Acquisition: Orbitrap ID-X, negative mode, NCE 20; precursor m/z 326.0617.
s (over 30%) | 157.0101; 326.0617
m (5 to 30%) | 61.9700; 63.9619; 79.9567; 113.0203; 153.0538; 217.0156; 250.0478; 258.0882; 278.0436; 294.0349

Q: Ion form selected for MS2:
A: [M-H]-
Q: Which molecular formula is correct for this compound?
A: C13H14FN3O4S
Q: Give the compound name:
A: N-(2,4-dimethoxypyrimidin-5-yl)-1-(2-fluorophenyl)methanesulfonamide
Q: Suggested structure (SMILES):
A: C(c1ccccc1F)S(=O)(=O)Nc1cnc(OC)nc1OC
